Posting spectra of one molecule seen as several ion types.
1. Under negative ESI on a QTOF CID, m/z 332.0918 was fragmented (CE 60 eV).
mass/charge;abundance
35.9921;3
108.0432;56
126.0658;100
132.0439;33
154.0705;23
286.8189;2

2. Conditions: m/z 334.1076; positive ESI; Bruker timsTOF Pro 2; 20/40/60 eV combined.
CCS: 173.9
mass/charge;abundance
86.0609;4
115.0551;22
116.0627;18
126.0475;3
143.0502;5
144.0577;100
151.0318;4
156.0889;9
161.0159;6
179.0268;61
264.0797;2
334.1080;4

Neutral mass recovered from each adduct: 333.0991 from 332.0918 as [M-H]-; 333.1003 from 334.1076 as [M+H]+.
FORMULA	C15H16ClN5O2
FRAGMENTS	from the [M-H]- precursor, 132.0439 C8H6NO-, 126.0658 C5H8N3O-
SMILES	O=C(C1CC1c1ccccc1Cl)N1CCOCC1c1nnn[nH]1
NAME	rac-4-[(1R,2R)-2-(2-chlorophenyl)cyclopropanecarbonyl]-3-(1H-1,2,3,4-tetrazol-5-yl)morpholine
